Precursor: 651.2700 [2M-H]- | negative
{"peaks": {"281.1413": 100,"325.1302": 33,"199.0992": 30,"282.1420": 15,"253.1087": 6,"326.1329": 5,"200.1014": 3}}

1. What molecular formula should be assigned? C17H18N4O3
2. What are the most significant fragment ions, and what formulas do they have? 325.1302 C17H17N4O3-; 281.1413 C16H17N4O-; 199.0992 C11H11N4-
3. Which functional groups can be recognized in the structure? carboxylic acid, amide, benzene ring
4. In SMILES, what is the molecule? O=C(O)C1(C(=O)Nc2cccc(-c3nc(C4CC4)n[nH]3)c2)CCC1
5. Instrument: Bruker timsTOF Pro 2
6. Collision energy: stepped 20/40/60 eV
7. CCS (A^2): 277.9
